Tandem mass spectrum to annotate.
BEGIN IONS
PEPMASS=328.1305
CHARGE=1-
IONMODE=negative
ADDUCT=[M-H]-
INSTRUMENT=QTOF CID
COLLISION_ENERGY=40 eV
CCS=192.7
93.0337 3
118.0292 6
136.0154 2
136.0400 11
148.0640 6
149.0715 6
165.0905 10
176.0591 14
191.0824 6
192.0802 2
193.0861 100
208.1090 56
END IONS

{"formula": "C17H19N3O4", "smiles": "COc1cnc(C2(NC(=O)c3ccccc3O)CCCC2)[nH]c1=O"}
